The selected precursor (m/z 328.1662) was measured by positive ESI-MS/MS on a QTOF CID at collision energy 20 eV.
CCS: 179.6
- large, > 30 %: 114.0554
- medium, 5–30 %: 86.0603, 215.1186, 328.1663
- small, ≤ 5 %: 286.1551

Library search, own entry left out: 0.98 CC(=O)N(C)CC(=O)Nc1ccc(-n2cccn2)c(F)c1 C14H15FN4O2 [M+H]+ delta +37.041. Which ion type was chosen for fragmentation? [M+H]+. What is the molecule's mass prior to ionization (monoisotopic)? 327.1583. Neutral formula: C18H21N3O3. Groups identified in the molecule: amide; benzene ring; pyridine. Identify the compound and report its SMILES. C(C(=O)Nc1cccnc1Oc1cccc(C)c1C)N(C)C(C)=O.
